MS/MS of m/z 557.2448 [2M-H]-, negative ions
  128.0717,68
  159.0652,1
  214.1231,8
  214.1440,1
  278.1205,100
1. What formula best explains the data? C15H18FNO3
2. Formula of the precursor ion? C30H35F2N2O6-
3. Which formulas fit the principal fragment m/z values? 214.1231 C14H16NO-; 128.0717 C6H10NO2-
4. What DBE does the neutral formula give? 7
5. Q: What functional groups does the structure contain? carboxylic acid; amide; benzene ring; piperidine; aryl fluoride
6. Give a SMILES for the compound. C1CCC(C(=O)O)N(C(=O)C(C)c2ccccc2F)C1
7. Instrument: Bruker timsTOF Pro 2
8. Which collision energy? stepped 20/40/60 eV
9. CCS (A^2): 225.6
